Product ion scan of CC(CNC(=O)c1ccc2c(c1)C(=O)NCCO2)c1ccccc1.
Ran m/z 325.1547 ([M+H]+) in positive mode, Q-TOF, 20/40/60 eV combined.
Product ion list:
strong (>30%): 91.054 147.008 190.050 325.156
medium (5-30%): 207.077
weak (<5%): 79.017 119.013 119.049 119.086 121.029 162.055 164.071
Ion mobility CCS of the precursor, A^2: 178.8
